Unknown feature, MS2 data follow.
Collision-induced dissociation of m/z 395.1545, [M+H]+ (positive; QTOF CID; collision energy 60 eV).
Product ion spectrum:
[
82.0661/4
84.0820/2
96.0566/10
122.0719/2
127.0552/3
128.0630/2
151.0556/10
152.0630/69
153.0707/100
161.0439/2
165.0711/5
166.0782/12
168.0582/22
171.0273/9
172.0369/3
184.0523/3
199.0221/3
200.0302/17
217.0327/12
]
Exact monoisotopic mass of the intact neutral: 394.1463
State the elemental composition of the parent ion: C21H23N4O2S+
Dominant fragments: 217.0327 C12H9O2S+; 171.0273 C11H7S+; 153.0707 C12H9+; 152.0630 C12H8+; 151.0556 C12H7+; 96.0566 C4H6N3+; 82.0661 C5H8N+
Assignment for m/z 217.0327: C12H9O2S+
The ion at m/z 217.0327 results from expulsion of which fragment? C9H14N4
Which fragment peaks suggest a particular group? 84.0820 = tetrahydropyridinium (piperidine type)
Proposed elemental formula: C21H22N4O2S
Count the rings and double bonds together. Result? 13
Groups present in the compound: aniline nitrogen; sulfonamide; benzene ring; piperidine
Identify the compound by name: N-(1-{[1,1'-biphenyl]-2-sulfonyl}piperidin-4-yl)pyridazin-3-amine
2D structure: O=S(=O)(c1ccccc1-c1ccccc1)N1CCC(Nc2cccnn2)CC1
